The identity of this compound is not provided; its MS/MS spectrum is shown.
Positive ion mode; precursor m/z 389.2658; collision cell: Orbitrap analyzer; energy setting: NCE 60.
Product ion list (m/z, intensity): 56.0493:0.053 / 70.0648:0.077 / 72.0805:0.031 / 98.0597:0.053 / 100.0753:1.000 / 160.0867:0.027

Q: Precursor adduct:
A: [M+H]+
Q: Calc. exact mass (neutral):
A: 388.2587
Q: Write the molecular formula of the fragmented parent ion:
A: C20H33N6O2+
Q: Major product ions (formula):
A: 100.0753 C5H10NO+, 98.0597 C5H8NO+, 72.0805 C4H10N+, 70.0648 C4H8N+, 56.0493 C3H6N+
Q: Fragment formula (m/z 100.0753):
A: C5H10NO+
Q: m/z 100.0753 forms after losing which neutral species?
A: C15H23N5O
Q: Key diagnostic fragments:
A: 100.0753 = methylene-morpholinium, 70.0648 = pyrrolinium (proline/pyrrolidine immonium)
Q: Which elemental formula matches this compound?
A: C20H32N6O2
Q: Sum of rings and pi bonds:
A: 8
Q: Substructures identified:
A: amide; tertiary amine; aniline nitrogen; morpholine; pyrrolidine; pyrimidine
Q: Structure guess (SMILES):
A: CN1CC(c2ccnc(N)n2)C2(C1)CN(C(=O)C(C)(C)CN1CCOCC1)C2
